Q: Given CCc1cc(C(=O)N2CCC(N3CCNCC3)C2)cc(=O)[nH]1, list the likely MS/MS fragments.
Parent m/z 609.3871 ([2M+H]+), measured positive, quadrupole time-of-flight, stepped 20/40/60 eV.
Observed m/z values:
Large, above 30% of base peak: 305.199 [C16H25N4O2+]
Small, below 5%: 87.092 [C4H11N2+],93.034 [C6H5O+],122.060 [C7H8NO+],139.122 [C8H15N2+],150.058
